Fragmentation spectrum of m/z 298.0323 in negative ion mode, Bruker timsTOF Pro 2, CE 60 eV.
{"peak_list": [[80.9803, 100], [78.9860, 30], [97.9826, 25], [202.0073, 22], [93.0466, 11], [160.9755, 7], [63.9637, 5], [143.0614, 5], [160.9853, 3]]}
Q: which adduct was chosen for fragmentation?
[M-H]-
Which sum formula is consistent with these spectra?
C11H13N3O3S2
Identify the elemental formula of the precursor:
C11H12N3O3S2-
SMILES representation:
CC(NC(=O)c1ccc(S(C)(=O)=O)s1)c1ncc[nH]1
